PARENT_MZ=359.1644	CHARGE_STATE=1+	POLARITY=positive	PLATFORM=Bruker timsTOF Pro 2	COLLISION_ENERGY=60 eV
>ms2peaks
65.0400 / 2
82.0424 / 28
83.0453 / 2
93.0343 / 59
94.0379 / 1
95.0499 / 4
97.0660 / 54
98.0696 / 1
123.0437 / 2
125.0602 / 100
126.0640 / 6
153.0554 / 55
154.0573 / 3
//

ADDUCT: [M+H]+
CANDIDATE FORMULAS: C15H24FN4O3P (+0.3 ppm), C9H24ClFN10S (-2.1 ppm), C18H28Cl2N2O (-2.1 ppm), C16H26N2O5S (+2.5 ppm), C15H29F2O3PS (+7.9 ppm); 74 CHNOPSFCl formulas within 10 ppm
FORMULA: C16H26N2O5S
FRAGMENTS: 153.0554 C8H9O3+; 125.0602 C7H9O2+; 93.0343 C6H5O+
GROUPS: ester, methoxy, tertiary amine, sulfonamide, piperidine, furan
SMILES: CCCS(=O)(=O)NC1CCN(Cc2cc(C)c(C(=O)OC)o2)CC1
